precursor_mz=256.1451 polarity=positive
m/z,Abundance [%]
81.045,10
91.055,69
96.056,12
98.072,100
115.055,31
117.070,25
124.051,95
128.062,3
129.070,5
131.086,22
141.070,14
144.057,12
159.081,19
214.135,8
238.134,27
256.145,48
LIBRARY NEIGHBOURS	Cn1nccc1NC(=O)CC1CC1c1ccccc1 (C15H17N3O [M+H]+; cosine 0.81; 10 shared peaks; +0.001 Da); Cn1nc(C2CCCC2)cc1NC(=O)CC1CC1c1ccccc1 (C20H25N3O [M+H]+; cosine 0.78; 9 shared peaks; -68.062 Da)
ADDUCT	[M+H]+
CANDIDATE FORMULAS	C15H17N3O (+2.6 ppm), C10H17F4N3 (+7.7 ppm), C11H23ClFNO2 (-9.1 ppm); 11 CHNOPSFCl formulas within 10 ppm
FORMULA	C15H17N3O
SMILES	Cc1cc(NC(=O)CC2CC2c2ccccc2)[nH]n1
NAME	N-(3-methyl-1H-pyrazol-5-yl)-2-[(1S,2R)-2-phenylcyclopropyl]acetamide
INSTRUMENT	Bruker timsTOF Pro 2
COLLISION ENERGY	20/40/60 eV combined
CCS	161.6
